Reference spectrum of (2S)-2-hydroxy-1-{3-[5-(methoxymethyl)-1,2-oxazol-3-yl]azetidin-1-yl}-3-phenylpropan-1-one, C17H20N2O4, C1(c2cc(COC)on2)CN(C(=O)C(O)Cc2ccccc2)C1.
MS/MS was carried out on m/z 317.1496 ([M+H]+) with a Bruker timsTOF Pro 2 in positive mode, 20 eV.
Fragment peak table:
**high, 30-100%** 169.0975; 195.0770; 317.1499
**mid, 5-30%** 82.0294; 140.0708; 160.0759; 271.1444; 299.1396
CCS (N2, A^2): 177.2
